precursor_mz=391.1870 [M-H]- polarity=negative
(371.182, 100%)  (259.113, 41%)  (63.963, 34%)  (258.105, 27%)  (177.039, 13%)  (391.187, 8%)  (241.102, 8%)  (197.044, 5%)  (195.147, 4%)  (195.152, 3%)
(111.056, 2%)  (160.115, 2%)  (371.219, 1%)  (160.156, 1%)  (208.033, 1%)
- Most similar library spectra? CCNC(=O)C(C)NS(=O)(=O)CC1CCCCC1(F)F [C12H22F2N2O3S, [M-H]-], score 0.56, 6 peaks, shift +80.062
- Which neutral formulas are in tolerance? C14H29FN8S2 (+0.5 ppm), C18H30F2N2O3S (-0.6 ppm), C23H27F3O2 (-5.2 ppm), C13H26ClFN10O (-5.3 ppm); 90 CHNOPSFCl formulas within 10 ppm
- Write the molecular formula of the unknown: C18H30F2N2O3S
- PRECURSOR_FORMULA: C18H29F2N2O3S-
- Key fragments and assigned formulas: 371.182 C18H28FN2O3S-, 259.113 C11H19N2O3S-, 258.105 C11H18N2O3S-, 241.102 C11H17N2O2S-, 177.039 C7H10FO2S-, 63.963 O2S-
- Structural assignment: O=C1C(NS(=O)(=O)CC2CCCCC2(F)F)CCCN1C1CCCCC1
- Which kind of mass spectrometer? Bruker timsTOF Pro 2
- Energy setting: 40 eV
- Collision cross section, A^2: 193.6
